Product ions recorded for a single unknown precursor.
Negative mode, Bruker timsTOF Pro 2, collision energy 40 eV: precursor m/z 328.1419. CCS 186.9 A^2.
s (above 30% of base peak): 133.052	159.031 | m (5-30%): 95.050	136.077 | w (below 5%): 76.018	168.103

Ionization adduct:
[M-H]-
Predicted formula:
C16H19N5O3
Structure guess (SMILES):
n1nc(NC(=O)NC(COC)c2ccc(CC)o2)n2ccccc12
